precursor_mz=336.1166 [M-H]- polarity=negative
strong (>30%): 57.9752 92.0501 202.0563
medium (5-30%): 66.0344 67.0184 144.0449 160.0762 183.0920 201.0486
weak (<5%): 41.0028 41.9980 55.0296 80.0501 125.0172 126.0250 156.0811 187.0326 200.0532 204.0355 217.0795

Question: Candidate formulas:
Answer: C9H23ClF2N5O2P (-2.1 ppm), C19H19N3OS (-3.0 ppm), C19H16FN3O2 (+3.6 ppm); 31 CHNOPSFCl formulas within 5 ppm
Question: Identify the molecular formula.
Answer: C19H19N3OS
Question: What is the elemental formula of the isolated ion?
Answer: C19H18N3OS-
Question: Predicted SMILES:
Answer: CC1=C(C(=O)Nc2ccccc2)C(c2ccccc2)NC(=S)N1C
Question: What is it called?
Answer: 1,6-dimethyl-N,4-diphenyl-2-thioxo-1,2,3,4-tetrahydropyrimidine-5-carboxamide
Question: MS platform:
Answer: Orbitrap ID-X
Question: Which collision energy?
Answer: NCE 60
